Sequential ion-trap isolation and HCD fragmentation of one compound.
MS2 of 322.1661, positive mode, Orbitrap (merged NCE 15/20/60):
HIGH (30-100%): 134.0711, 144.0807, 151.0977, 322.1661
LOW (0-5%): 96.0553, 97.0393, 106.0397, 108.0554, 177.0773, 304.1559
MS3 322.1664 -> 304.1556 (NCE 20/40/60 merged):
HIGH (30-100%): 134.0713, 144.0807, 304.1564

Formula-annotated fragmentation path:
C18H20N5O+ -(H2O)-> C18H18N5+
ADDUCT: [M+H]+
FORMULA: C18H19N5O
SMILES: C(=O)(Cc1cn(C)c2ccccc12)N1CC(Nc2ncccn2)C1
